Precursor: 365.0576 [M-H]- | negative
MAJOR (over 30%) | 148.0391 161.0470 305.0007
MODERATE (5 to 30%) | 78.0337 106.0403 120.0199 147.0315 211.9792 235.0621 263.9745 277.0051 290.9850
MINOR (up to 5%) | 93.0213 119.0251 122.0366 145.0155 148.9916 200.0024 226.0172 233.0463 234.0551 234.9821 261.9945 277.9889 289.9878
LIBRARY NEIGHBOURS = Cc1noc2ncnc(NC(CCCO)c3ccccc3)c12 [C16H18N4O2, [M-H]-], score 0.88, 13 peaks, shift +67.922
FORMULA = C16H16Cl2N4O2
FRAGMENTS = 305.0007 C13H7Cl2N4O-, 290.9850 C12H5Cl2N4O-, 277.0051 C12H7Cl2N4-, 235.0621 C13H7N4O-, 161.0470 C7H5N4O-, 147.0315 C6H3N4O-, 120.0199 C5H2N3O-, 106.0403 C5H4N3-
SMILES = c1cc(Cl)c(Cl)cc1C(CCOC)Nc1ncnc2onc(C)c12
INSTRUMENT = Bruker timsTOF Pro 2
COLLISION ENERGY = 60 eV
CCS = 185.5
